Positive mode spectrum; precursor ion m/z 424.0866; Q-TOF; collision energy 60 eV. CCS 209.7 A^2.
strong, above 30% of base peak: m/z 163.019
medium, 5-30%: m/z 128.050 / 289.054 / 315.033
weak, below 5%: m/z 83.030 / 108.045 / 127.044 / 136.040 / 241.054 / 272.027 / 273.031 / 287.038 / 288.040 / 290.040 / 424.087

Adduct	[M+H]+
Precursor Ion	C22H16ClFN3O3+
Formula	C22H15ClFN3O3
Rdbe	16
Smiles	Cc1cc(=O)[nH]cc1C(=O)Nc1ccc(Oc2ccnc3cc(Cl)ccc23)c(F)c1
Name	N-{4-[(7-chloroquinolin-4-yl)oxy]-3-fluorophenyl}-4-methyl-6-oxo-1,6-dihydropyridine-3-carboxamide
